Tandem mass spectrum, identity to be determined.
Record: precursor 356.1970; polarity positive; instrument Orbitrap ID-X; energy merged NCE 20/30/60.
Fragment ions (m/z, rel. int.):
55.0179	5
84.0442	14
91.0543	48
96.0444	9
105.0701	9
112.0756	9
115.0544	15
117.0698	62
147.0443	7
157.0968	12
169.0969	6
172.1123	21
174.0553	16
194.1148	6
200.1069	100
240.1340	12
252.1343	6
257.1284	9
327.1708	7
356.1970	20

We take [M+H]+, so the intact neutral weighs 356.1970 - 1.0073 = 355.1897 Da.
With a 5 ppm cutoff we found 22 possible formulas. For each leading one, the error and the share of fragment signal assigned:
C20H25N3O3 +0.4 ppm, 98%
C13H25N9OS -1.6 ppm, 95%
C14H26N7O2P +3.3 ppm, 100%
C13H22FN9O2 +4.7 ppm, 100%
Coverage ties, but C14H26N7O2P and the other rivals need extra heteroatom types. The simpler C20H25N3O3 is right (+0.4 ppm; RDBE 10).
Annotated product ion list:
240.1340 C11H18N3O3+, loss of C9H8
200.1069 C13H14NO+, loss of C7H12N2O2
174.0553 C10H8NO2+, loss of C10H18N2O
172.1123 C12H14N+, loss of C8H12N2O3
157.0968 C7H13N2O2+, loss of C13H13NO
117.0698 C9H9+, loss of C11H17N3O3
115.0544 C9H7+, loss of C11H19N3O3
91.0543 C7H7+, loss of C13H19N3O3; benzyl/tropylium
84.0442 C4H6NO+, loss of C16H20N2O2
Structural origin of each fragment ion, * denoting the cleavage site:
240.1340 *N1CC(NC(=O)C2(C)CCC(=O)NC2)CC1=O
200.1069 *C1CC(=O)N(C2CC2c2ccccc2)C1
157.0968 *NC(=O)C1(C)CCC(=O)NC1
117.0698 *C1CC1c1ccccc1
Annotation: CC1(C(=O)NC2CC(=O)N(C3CC3c3ccccc3)C2)CCC(=O)NC1, C20H25N3O3
